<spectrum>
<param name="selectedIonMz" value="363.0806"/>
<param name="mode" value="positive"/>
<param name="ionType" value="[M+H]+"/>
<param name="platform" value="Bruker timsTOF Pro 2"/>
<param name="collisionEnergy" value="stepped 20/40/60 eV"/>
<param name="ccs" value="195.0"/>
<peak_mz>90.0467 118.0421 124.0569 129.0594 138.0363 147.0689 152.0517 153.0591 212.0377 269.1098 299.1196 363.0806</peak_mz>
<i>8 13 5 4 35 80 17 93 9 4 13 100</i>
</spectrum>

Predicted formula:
C17H15FN2O4S
Annotate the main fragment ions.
212.0377 C9H10NO3S+; 152.0517 C8H7FNO+; 138.0363 C7H8NS+; 124.0569 C7H7FN+; 90.0467 C7H6+
Proposed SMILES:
c12cccc(F)c1N(S(=O)(=O)c1ccc3c(c1)C(=O)NCC3)CCO2
